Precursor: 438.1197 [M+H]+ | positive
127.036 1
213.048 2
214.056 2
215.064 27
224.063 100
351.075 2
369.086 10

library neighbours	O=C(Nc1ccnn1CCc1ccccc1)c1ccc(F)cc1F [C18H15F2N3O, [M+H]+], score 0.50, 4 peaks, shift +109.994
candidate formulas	C22H17F2N5OS (+0.5 ppm), C24H23NO3S2 (+1.1 ppm), C11H26Cl2FN9S2 (+2.4 ppm), C15H29ClFNO6S2 (+3.5 ppm); 122 CHNOPSFCl formulas within 5 ppm
formula	C22H17F2N5OS
fragments	369.086 C20H15F2N2OS+, 224.063 C10H8F2N3O+, 215.064 C12H11N2S+
smiles	CC(c1nc(-c2ccc(C#N)cc2)cs1)C(O)(Cn1cncn1)c1cc(F)ccc1F
name	Isavuconazole
instrument	Orbitrap ID-X
collision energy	NCE 30
